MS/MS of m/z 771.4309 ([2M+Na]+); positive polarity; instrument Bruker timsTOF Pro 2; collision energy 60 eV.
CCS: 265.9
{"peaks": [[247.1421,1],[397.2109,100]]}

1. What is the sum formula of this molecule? C21H30N2O4
2. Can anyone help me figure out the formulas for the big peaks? 397.2109 C21H30N2NaO4+
3. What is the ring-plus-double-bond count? 8
4. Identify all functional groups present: amide; methoxy; benzene ring; pyrrolidine
5. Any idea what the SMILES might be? CCOc1ccccc1C(=O)N1CCCC1C(=O)N1CCCC(OC)CC1
6. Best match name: 1-[1-(2-ethoxybenzoyl)pyrrolidine-2-carbonyl]-4-methoxyazepane
